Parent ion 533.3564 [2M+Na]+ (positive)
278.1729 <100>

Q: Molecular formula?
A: C14H25NO3
Q: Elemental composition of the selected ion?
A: C28H50N2NaO6+
Q: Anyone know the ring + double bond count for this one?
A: 3
Q: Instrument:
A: Bruker timsTOF Pro 2
Q: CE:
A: 60 eV
Q: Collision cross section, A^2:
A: 234.7
